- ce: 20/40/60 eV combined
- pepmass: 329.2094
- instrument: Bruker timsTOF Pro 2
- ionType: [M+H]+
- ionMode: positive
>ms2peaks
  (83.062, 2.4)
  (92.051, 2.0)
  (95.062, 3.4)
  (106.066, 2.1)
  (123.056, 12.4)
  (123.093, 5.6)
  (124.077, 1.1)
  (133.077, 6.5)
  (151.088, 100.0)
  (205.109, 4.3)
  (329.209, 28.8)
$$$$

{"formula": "C17H24N6O", "name": "4-{1-[1-methyl-3-(propan-2-yl)-1H-pyrazole-4-carbonyl]piperidin-3-yl}pyrimidin-2-amine", "smiles": "CC(C)c1nn(C)cc1C(=O)N1CCCC(c2ccnc(N)n2)C1"}
